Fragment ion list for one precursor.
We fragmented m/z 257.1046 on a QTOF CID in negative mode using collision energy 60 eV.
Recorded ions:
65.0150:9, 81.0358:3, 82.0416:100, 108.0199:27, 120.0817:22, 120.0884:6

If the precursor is [M-H]-, then M = 257.1046 + 1.0073 = 258.1119 Da.
Of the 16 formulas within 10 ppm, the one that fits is C13H14N4O2 (+0.8 ppm, RDBE 9).
Peak-by-peak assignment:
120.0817 C8H10N-, loss of C5H3N3O2
108.0199 C4H2N3O-, loss of C9H11NO
82.0416 C3H4N3-, loss of C10H9NO2
65.0150 C3HN2-, loss of C10H12N2O2
Portions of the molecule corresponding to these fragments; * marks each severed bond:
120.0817 *Nc1ccc(CC)cc1
108.0199 *C(=O)Nc1cc[nH]n1
82.0416 *Nc1cc[nH]n1
65.0150 *c1cc[nH]n1
Final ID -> CCc1ccc(NC(=O)C(=O)Nc2cc[nH]n2)cc1 | C13H14N4O2
